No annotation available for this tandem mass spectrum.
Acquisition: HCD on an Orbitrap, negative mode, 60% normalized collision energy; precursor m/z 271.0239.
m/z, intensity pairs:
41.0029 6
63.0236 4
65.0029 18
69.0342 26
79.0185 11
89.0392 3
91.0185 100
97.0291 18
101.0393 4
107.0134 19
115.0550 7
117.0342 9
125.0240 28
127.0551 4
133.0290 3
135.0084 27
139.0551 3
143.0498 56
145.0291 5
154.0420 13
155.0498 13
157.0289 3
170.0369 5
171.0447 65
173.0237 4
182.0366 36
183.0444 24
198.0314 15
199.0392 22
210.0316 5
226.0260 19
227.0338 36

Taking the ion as [M-H]-, the neutral mass is 271.0239 + 1.0073 = 272.0312 Da.
5 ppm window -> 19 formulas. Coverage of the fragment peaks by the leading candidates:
C6H11F2N4O2PS +1.2 ppm, 84%
C15H9FO2S +1.6 ppm, 74%
C12H10F2O3S -2.6 ppm, 100%
C14H8O6 -3.4 ppm, 100%
Equal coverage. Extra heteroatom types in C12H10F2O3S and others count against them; C14H8O6 stands (-3.4 ppm, RDBE 11).
Breaking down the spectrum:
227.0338 C13H7O4-, loss of carbon dioxide (CO2)
226.0260 C13H6O4-, loss of CHO2
199.0392 C12H7O3-, loss of C2O3
183.0444 C12H7O2-, loss of C2O4
182.0366 C12H6O2-, loss of C2HO4
Chemical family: Benzopyrans / 1-benzopyrans
Structure: O=C(O)c1cc(O)c2c(=O)c3cc(O)ccc3oc2c1 (C14H8O6).
